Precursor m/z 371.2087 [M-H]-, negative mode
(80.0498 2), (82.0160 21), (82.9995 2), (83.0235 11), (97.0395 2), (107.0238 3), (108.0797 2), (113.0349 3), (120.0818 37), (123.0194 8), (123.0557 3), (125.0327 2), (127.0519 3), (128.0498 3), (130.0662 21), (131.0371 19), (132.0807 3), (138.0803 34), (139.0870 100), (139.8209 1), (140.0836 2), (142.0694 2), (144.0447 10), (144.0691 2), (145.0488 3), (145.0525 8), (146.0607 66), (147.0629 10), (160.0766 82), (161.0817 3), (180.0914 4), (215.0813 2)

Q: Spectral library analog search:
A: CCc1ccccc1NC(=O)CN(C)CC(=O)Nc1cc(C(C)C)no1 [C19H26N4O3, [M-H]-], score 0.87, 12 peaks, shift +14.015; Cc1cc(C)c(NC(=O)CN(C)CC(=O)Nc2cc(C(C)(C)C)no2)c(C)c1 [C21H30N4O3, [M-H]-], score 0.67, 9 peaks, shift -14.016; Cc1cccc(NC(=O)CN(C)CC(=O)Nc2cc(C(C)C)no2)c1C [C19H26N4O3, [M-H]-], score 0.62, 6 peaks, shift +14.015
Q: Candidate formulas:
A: C20H28N4O3 (-0.4 ppm), C19H32O7 (+3.2 ppm), C17H29FN4O4 (-3.5 ppm), C14H30F2N4O5 (-6.6 ppm); 50 CHNOPSFCl formulas within 10 ppm
Q: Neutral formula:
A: C20H28N4O3
Q: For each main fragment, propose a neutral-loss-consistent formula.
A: 160.0766 C10H10NO-, 146.0607 C9H8NO-, 139.0870 C7H11N2O-, 138.0803 C7H10N2O-, 130.0662 C9H8N-, 120.0818 C8H10N-, 83.0235 C3H3N2O-, 82.0160 C3H2N2O-
Q: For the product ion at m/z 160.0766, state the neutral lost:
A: C10H17N3O2
Q: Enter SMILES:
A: CCc1ccccc1NC(=O)CN(C)CC(=O)Nc1cc(C(C)(C)C)no1
Q: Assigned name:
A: N-(3-tert-butyl-1,2-oxazol-5-yl)-2-({[(2-ethylphenyl)carbamoyl]methyl}(methyl)amino)acetamide
Q: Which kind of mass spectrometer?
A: Bruker timsTOF Pro 2
Q: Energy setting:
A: 60 eV
Q: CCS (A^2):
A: 197.4
